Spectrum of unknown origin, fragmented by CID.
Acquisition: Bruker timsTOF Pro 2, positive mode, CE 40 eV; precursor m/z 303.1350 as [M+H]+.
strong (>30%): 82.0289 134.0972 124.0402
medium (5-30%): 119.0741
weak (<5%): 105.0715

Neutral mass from [M+H]+: 303.1350 - 1.0073 = 302.1277 Da.
How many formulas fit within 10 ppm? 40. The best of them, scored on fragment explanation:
C13H19FN2O5 -0.3 ppm, 100%
C9H18N8O2S +1.3 ppm, 100%
C16H18N2O4 +3.5 ppm, 100%
C14H15FN6O -4.7 ppm, 100%
Parsimony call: C16H18N2O4 (+3.5 ppm, RDBE 9) beats C13H19FN2O5, which covers the fragments equally but needs more heteroatom kinds.
Annotated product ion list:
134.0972 C9H12N+, loss of C7H7NO4
124.0402 C6H6NO2+, loss of C10H13NO2
119.0741 C8H9N+, loss of C8H10NO4
82.0289 C4H4NO+, loss of C12H15NO3
Q: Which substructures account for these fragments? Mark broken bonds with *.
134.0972 *C(Cc1ccccc1)N(*)C
124.0402 *C(=O)c1c(C)noc1C
The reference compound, Cc1noc(C)c1C(=O)N(C)C(Cc1ccccc1)C(=O)O, has the formula C16H18N2O4.
